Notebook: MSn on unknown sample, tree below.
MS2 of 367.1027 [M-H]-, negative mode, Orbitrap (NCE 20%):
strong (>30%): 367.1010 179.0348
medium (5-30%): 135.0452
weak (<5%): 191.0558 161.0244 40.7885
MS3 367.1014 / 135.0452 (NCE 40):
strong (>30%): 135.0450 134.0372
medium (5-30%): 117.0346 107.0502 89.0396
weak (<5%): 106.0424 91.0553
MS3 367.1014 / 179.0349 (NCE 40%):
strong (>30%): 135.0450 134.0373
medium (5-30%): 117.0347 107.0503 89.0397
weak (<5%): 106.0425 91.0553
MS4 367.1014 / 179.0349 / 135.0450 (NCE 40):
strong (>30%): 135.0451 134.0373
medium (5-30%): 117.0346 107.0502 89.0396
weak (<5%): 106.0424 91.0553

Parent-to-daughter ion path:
C17H19O9-, minus C9H12O7 gives C8H7O2-
C17H19O9-, minus C8H12O5 gives C9H7O4-, minus CO2 gives C8H7O2-
FORMULA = C17H20O9
CLASS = Alcohols and polyols
SMILES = COC(=O)C1(O)CC(O)C(O)C(OC(=O)C=Cc2ccc(O)c(O)c2)C1
NAME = Methyl chlorogenate
